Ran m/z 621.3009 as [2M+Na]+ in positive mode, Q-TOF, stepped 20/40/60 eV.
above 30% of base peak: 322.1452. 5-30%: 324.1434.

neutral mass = 299.1555
formula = C15H25NO3S
